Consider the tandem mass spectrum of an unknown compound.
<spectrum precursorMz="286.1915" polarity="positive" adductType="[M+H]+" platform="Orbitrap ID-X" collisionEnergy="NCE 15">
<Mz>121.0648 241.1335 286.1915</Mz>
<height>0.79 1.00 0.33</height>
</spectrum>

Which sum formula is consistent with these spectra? C17H23N3O. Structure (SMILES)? CN(C)CCN(Cc1ccc(OC)cc1)c1ccccn1. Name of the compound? Mepyramine.
